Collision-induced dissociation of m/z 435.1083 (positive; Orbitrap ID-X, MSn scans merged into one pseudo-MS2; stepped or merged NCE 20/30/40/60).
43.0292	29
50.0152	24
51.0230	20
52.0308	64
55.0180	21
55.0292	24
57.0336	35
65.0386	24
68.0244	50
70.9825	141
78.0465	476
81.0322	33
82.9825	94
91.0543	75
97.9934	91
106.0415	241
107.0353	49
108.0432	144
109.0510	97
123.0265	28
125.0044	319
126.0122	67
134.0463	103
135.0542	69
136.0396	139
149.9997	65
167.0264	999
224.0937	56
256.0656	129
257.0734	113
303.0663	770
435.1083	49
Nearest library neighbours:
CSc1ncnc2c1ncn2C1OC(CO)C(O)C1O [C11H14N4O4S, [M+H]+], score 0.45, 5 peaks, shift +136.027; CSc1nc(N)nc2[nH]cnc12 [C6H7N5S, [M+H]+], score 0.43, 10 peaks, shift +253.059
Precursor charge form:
[M+H]+
neutral_monoisotopic_mass:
434.1009
Neutral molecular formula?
C17H18N6O6S
Which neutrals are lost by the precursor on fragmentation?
C5H8O4 (an anhydropentose) to 303.0663
Report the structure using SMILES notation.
Nc1nc(SCc2ccc([N+](=O)[O-])cc2)c2ncn(C3OC(CO)C(O)C3O)c2n1
Which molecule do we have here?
NBTGR
